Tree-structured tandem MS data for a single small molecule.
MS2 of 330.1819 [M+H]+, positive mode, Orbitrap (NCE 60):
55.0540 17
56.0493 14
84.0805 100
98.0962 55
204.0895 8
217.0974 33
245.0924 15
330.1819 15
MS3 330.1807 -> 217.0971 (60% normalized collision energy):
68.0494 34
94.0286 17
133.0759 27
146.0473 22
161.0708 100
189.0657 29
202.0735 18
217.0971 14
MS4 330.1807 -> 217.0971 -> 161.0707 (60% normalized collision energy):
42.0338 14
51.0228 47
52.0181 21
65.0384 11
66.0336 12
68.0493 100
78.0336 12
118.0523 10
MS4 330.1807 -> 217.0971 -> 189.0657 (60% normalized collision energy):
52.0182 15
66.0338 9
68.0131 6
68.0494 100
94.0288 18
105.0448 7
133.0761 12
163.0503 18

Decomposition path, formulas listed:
C18H24N3O3+ -(C6H11NO)-> C12H13N2O2+ -(C3H4O)-> C9H9N2O+
C18H24N3O3+ -(C6H11NO)-> C12H13N2O2+ -(C2H4)-> C10H9N2O2+
Q: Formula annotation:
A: C18H23N3O3
Q: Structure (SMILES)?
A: CCc1nc2cc3c(cc2n1CC(=O)N1CCCCC1)OCCO3
